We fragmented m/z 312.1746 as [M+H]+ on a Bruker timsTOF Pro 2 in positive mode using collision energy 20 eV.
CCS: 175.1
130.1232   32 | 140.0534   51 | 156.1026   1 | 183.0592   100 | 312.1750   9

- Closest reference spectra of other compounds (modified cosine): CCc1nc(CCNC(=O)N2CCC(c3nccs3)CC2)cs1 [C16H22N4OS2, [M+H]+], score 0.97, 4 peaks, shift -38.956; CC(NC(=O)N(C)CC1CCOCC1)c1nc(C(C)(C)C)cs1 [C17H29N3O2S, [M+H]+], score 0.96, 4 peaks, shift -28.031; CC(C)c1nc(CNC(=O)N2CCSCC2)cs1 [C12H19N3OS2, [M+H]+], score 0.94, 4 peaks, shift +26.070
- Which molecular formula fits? C15H25N3O2S
- What's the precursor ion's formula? C15H26N3O2S+
- Structure, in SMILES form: CCc1cnc(C(C)NC(=O)N2CCOC(C)(CC)C2)s1
